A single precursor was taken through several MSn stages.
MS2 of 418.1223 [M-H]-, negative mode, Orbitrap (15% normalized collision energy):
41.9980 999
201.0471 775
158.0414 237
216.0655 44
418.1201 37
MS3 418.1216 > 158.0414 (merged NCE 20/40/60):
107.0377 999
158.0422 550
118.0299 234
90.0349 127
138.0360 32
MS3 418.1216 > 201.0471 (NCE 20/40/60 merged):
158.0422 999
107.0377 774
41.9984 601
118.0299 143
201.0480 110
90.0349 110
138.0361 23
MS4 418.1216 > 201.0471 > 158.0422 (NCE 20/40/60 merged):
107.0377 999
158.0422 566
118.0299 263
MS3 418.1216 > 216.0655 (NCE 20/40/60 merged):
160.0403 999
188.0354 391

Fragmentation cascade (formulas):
C20H18F2N3O5- -(C9H12FNO4)-> C11H6FN2O- -(CHNO)-> C10H5FN-
C20H18F2N3O5- -(C8H8F2N2O2)-> C12H10NO3-
{"formula": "C20H19F2N3O5", "smiles": "N(C(=O)Nc1ccc(OC(F)F)cc1)C1CC(=O)N(c2ccc3c(c2)OCCO3)C1"}
